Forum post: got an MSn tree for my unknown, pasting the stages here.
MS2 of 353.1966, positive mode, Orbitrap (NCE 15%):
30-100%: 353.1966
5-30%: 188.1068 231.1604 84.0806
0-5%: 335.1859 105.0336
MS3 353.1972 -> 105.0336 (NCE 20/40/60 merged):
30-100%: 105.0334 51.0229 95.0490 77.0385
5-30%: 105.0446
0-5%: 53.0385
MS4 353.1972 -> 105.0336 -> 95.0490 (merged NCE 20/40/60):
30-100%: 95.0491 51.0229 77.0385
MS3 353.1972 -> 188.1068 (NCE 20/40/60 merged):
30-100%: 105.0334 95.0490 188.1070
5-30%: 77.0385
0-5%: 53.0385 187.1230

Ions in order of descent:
C20H25N4O2+ -(C13H20N4O)-> C7H5O+
C20H25N4O2+ -(C8H11N3O)-> C12H14NO+
adduct: [M+H]+
formula: C20H24N4O2
smiles: O=C(NC1CCCN(C(=O)c2ccccc2)C1)c1n[nH]c2c1CCCC2
